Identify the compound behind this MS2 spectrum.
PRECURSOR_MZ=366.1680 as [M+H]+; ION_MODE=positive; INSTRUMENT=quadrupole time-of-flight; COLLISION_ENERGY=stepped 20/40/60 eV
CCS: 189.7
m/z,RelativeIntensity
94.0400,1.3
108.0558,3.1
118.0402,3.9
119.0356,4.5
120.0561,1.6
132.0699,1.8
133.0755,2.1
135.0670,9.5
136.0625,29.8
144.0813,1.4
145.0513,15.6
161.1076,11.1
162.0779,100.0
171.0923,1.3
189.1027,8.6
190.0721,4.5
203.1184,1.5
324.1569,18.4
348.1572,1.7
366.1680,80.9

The [M+H]+ assignment implies a neutral mass of 366.1680 - 1.0073 = 365.1607 Da.
Formula: C18H19N7O2, +1.9 ppm, RDBE 13 (one of 69 candidates at 10 ppm).
Working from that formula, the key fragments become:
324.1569 C16H18N7O+, loss of ketene (C2H2O)
162.0779 C7H8N5+, loss of C11H12N2O2
161.1076 C10H13N2+, loss of C8H7N5O2
145.0513 C7H5N4+, loss of C11H15N3O2
136.0625 C5H6N5+, loss of C13H14N2O2; protonated adenine
Give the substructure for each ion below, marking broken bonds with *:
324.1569 *N1CCc2c(NC(=O)C(C)n3cnc4c(N)ncnc43)cccc21
162.0779 *C(C)n1cnc2c(N)ncnc21
145.0513 *c1ncnc2c1ncn2C(*)C
136.0625 *n1cnc2c(N)ncnc21
With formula C18H19N7O2, the structure that explains the spectrum is CC(=O)N1CCc2c(NC(=O)C(C)n3cnc4c(N)ncnc43)cccc21.
